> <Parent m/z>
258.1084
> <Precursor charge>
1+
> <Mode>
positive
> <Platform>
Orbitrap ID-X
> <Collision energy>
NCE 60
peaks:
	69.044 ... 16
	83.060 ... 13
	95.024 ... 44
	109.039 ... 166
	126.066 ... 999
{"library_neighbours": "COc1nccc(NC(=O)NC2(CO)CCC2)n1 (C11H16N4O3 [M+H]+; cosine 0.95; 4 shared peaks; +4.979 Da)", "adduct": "[M+H]+", "formula": "C10H15N3O5", "rdbe": "5", "np_class": "Carbohydrates; Nucleosides", "smiles": "Cn1c(=N)ccn(C2OC(CO)C(O)C2O)c1=O", "name": "3-Methylcytidine", "reported_from": "Geodia barretti"}
